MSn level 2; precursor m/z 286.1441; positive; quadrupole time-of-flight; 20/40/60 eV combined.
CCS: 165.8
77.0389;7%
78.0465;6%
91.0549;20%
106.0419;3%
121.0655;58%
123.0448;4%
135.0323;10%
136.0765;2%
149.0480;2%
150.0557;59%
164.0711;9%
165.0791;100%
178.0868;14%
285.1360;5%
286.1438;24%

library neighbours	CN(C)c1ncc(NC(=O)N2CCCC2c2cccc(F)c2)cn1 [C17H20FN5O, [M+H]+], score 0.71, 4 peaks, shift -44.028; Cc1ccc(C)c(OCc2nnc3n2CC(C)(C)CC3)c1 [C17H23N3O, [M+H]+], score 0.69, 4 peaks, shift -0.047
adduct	[M+H]+
formula	C17H19NO3
fragments	165.0791 C9H11NO2+; 150.0557 C8H8NO2+; 121.0655 C8H9O+
diagnostic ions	91.0549 = benzyl/tropylium; 77.0389 = phenyl
smiles	COc1cccc(CN2CCOc3ccc(OC)cc32)c1
